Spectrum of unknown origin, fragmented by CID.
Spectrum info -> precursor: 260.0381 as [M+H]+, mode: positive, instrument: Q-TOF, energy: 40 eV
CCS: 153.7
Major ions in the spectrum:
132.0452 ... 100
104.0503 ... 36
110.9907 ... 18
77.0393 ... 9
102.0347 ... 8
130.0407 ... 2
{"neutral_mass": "259.0303", "precursor_ion": "C13H10NO3S+", "fragments": "132.0452 C8H6NO+; 110.9907 C5H3OS+; 104.0503 C7H6N+", "diagnostic_ions": "77.0393 = phenyl", "formula": "C13H9NO3S", "rdbe": "10", "groups": "ester; benzene ring; thiophene", "smiles": "O=C(OCc1nc2ccccc2o1)c1ccsc1"}
